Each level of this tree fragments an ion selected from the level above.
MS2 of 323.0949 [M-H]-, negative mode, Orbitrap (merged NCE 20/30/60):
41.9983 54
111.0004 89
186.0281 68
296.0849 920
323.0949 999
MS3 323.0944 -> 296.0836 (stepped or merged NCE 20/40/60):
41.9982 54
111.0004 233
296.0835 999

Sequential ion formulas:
C19H16ClN2O- -(CHN)-> C18H15ClNO-
Question: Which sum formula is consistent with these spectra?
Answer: C19H17ClN2O
Question: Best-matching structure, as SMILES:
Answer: N#CC1(c2ccc(NC(=O)c3ccc(Cl)cc3)cc2)CCCC1
